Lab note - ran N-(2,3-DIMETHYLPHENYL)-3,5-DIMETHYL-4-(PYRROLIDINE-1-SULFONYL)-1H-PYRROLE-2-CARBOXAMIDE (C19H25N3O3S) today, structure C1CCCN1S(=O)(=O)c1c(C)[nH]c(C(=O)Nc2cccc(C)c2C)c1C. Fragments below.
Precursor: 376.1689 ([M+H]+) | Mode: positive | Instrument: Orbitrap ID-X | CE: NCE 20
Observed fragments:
+++ (>30%): 122.096 [C8H12N+], 183.101, 376.169 [C19H26N3O3S+]
++ (5-30%): 72.080 [C4H10N+], 95.085, 123.080, 229.100 [C10H17N2O2S+], 255.080 [C11H15N2O3S+], 305.096 [C15H17N2O3S+]
+ (<5%): 70.065 [C4H8N+], 158.026 [C6H8NO2S+], 218.081
